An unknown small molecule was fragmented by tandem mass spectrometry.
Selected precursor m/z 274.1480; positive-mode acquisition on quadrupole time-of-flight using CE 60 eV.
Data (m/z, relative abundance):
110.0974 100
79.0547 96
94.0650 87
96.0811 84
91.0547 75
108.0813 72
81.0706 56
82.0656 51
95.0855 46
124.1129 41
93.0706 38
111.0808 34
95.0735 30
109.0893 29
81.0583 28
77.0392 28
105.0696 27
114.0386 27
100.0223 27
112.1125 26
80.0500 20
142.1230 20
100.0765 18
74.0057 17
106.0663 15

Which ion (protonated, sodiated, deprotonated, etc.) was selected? [M+H]+
Assigned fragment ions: 110.0974 C7H12N+; 94.0650 C6H8N+; 79.0547 C6H7+
Interpret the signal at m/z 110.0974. C7H12N+
Candidate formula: C13H23NO3S
Groups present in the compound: sulfonamide, pyrrolidine
2D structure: CC1(C)CN(S(=O)(=O)CC2CCC2)C2COCC21
Which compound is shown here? rac-(3aR,6aS)-1-cyclobutylmethanesulfonyl-3,3-dimethyl-hexahydro-1H-furo[3,4-b]pyrrole
